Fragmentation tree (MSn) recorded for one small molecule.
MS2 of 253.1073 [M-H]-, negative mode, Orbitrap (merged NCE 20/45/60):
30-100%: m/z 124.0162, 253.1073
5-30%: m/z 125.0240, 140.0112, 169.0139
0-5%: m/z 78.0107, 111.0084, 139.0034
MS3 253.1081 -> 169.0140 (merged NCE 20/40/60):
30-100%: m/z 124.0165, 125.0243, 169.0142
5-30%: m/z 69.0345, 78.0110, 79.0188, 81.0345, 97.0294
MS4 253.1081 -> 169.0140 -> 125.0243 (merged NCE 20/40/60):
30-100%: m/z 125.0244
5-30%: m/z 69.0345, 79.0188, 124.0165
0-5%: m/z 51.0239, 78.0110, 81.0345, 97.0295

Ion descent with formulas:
C13H17O5- -(C6H12)-> C7H5O5- -(CO2)-> C6H5O3-
Formula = C13H18O5
Name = Hexyl gallate
Smiles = c1c(C(=O)OCCCCCC)cc(O)c(O)c1O
